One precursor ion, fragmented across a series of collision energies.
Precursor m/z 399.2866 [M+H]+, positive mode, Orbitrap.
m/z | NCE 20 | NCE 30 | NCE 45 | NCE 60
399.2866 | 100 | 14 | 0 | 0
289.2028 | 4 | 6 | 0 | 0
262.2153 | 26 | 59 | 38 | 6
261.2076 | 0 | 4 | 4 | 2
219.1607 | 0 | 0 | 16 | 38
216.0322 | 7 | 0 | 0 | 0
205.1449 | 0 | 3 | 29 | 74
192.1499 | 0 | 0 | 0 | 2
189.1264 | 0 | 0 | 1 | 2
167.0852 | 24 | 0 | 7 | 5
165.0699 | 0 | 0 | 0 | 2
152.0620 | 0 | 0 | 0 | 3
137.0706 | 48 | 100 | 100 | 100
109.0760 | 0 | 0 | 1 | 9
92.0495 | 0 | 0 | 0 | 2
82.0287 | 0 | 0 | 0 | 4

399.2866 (C22H35N6O+) dominates at low energy and 137.0706 (C7H9N2O+) at high energy.
{"fragments": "219.1607 C12H19N4+; 205.1449 C11H17N4+; 137.0706 C7H9N2O+", "formula": "C22H34N6O", "smiles": "CCc1nn(C)cc1C(=O)N(Cc1cc(C)nc(N2CCCCC2)n1)CC(C)C"}
